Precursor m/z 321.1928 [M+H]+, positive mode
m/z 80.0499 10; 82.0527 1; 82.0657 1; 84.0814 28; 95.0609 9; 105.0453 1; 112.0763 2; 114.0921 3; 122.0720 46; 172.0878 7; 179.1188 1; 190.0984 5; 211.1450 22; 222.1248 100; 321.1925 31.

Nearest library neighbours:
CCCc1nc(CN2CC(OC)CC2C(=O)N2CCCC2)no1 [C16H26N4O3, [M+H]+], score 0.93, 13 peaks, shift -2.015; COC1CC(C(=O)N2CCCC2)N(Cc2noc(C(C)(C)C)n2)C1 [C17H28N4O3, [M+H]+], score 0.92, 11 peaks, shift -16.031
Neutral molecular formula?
C16H24N4O3
Proposed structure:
COC1CC(C(=O)N2CCCC2)N(Cc2noc(C3CC3)n2)C1
Which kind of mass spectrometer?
Bruker timsTOF Pro 2
Collision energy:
20/40/60 eV combined
Collision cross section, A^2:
176.4
